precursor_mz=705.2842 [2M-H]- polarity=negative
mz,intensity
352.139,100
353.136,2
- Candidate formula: C16H18F3N5O
- Main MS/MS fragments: 352.139 C16H17F3N5O-
- Which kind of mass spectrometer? Bruker timsTOF Pro 2
- Which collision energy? 60 eV
- Collision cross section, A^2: 244.3
